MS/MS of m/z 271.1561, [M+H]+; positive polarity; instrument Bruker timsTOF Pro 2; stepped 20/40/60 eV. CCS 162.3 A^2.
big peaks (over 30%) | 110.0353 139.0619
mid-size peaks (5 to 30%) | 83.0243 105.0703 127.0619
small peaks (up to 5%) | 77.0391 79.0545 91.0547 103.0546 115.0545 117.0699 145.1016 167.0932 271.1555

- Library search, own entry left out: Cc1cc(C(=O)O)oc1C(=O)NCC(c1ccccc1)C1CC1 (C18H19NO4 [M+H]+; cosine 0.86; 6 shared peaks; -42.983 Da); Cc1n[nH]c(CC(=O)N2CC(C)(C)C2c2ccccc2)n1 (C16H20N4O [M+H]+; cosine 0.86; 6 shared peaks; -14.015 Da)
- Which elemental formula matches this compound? C15H18N4O
- Index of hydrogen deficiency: 9
- Which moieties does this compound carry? amide; benzene ring
- Proposed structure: Cn1cnc(C(=O)N2CC(C)(C)C2c2ccccc2)n1
